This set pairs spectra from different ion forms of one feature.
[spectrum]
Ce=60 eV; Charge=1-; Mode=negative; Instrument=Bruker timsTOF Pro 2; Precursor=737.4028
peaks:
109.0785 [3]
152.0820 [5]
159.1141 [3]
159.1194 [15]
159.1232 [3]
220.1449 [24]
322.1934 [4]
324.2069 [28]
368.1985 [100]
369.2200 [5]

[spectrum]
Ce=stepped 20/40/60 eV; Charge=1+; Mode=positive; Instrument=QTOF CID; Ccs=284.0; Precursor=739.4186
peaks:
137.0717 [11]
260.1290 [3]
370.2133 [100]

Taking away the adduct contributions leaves 369.2050 from 737.4028 as [2M-H]-, 369.2057 from 739.4186 as [2M+H]+.
What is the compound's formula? C21H27N3O3. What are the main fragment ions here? from the [2M+H]+ precursor, 370.2133 C21H28N3O3+, 137.0717 C7H9N2O+. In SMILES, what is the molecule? c1ccccc1C(CC(=O)O)C1CCN(C(=O)c2c(C)nn(C)c2C)CC1.
